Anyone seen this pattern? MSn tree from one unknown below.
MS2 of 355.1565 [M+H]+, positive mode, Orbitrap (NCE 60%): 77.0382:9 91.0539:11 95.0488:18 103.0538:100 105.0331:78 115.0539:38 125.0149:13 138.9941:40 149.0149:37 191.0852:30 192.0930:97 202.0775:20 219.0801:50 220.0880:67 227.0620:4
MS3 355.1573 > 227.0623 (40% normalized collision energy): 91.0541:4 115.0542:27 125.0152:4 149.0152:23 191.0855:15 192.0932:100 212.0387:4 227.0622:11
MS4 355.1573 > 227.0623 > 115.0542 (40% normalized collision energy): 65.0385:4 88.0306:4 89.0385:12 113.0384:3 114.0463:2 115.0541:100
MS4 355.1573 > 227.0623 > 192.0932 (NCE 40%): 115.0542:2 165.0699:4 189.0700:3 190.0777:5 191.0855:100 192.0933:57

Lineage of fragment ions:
C21H24ClN2O+ -(C6H12N2O)-> C15H12Cl+ -(C6H5Cl)-> C9H7+
C21H24ClN2O+ -(C6H12N2O)-> C15H12Cl+ -(Cl)-> C15H12+
1. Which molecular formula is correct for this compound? C21H23ClN2O
2. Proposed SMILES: CN1CCN(C2=C(c3ccccc3)CCOc3cc(Cl)ccc32)CC1
